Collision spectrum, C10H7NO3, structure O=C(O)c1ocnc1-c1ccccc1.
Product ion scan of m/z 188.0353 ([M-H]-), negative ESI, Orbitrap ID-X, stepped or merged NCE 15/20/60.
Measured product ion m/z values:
144.045 <100%>[C9H6NO-]  117.034 <76%>  41.003 <8%>  188.035 <4%>[C10H6NO3-]
